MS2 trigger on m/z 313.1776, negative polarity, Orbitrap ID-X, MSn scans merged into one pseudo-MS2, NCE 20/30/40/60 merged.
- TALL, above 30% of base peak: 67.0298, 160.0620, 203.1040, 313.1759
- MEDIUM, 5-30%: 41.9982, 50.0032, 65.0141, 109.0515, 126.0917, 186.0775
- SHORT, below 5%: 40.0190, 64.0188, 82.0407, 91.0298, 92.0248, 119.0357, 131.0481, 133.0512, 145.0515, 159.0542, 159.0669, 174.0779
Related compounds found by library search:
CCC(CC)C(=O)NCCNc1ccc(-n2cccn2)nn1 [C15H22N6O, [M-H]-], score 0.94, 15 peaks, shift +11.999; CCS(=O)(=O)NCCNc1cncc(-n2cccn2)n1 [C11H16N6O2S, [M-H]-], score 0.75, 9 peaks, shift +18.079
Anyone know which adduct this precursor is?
[M-H]-
Neutral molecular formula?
C16H22N6O
Main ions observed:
203.1040 C9H11N6-; 186.0775 C9H8N5-; 160.0620 C7H6N5-; 126.0917 C7H12NO-; 67.0298 C3H3N2-; 65.0141 C3HN2-; 50.0032 C3N-; 41.9982 CNO-
Diagnostic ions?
41.9982 = cyanate
State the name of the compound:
N-(2-((6-(1H-pyrazol-1-yl)pyridazin-3-yl)amino)ethyl)cyclohexanecarboxamide
Please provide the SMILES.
N(CCNc1ccc(-n2cccn2)nn1)C(=O)C1CCCCC1
